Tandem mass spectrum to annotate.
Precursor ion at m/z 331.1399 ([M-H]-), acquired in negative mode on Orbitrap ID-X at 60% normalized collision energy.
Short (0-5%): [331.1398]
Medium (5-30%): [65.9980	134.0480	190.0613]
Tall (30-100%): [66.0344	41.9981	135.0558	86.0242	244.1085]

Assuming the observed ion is [M-H]-, M is 331.1399 + 1.0073 = 332.1472 Da.
5 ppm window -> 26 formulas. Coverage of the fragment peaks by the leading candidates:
C10H21N8O3P -0.7 ppm, 100%
C11H21ClN8O2 -1.3 ppm, 98%
C16H20N4O4 -3.8 ppm, 100%
Equal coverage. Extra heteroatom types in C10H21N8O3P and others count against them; C16H20N4O4 stands (-3.8 ppm, RDBE 9).
Working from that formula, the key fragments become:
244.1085 C13H14N3O2-, loss of C3H5NO2
190.0613 C9H8N3O2-, loss of C7H11NO2
135.0558 C7H7N2O-, loss of C9H12N2O3
134.0480 C7H6N2O-, loss of C9H13N2O3
86.0242 C3H4NO2-, loss of C13H15N3O2
66.0344 C4H4N-, loss of C12H15N3O4
65.9980 C3NO-, loss of C13H19N3O3
41.9981 CNO-, loss of C15H19N3O3; cyanate
Taken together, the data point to O=C(c1cc(=O)[nH]c(C2CC2)n1)N1CCC(N2CCOC2=O)CC1 (C16H20N4O4).
